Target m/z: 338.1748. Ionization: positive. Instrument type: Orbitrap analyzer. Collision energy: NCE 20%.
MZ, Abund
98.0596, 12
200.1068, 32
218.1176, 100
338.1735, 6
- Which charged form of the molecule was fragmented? [M+H]+
- Possible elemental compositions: C21H23NO3 (-0.8 ppm), C16H24ClN5O (+1.7 ppm), C16H26F3NOS (-3.5 ppm); 19 CHNOPSFCl formulas within 5 ppm
- Molecular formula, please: C21H23NO3
- Give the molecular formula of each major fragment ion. 218.1176 C13H16NO2+; 200.1068 C13H14NO+; 98.0596 C5H8NO+
- Identify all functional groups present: ketone; alcohol; tertiary amine; benzene ring; pyrrolidine
- Proposed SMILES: CN1C(CC(=O)c2ccccc2)CC(O)C1CC(=O)c1ccccc1
